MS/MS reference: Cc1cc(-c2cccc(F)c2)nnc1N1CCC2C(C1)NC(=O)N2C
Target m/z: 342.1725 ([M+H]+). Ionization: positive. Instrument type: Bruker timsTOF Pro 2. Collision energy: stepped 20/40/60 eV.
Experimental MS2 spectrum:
      m/z      Int.     label
=============================
 342.1732       100 C18H21FN5O+
 268.1249        24 C16H15FN3+
 174.1283        22
 216.0938        13 C12H11FN3+
 240.0942         9 C14H11FN3+
 189.0827         7 C11H10FN2+
 311.1303         6 C17H16FN4O+
  91.0542         6
 187.0672         6 C11H8FN2+
 204.0934         5 C11H11FN3+
 244.1246         4 C14H15FN3+
  95.0293         4    C6H4F+
 242.1093         4 C14H13FN3+
 203.0865         4
 299.1658         3 C17H20FN4+
 160.0560         3
 228.0936         3 C13H11FN3+
 283.0991         2 C15H12FN4O+
 162.0711         2
